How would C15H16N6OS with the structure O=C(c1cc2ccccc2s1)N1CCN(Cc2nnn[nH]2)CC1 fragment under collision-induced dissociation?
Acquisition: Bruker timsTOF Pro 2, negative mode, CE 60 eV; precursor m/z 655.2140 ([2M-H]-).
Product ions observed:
n|m/z|I|label
1|133.0116|0.75|C8H5S-
2|133.0170|0.14|
3|147.0254|0.05|
4|202.0317|0.03|C11H8NOS-
5|245.0753|0.12|C13H13N2OS-
6|327.1033|1.00|C15H15N6OS-
Collision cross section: 242.6
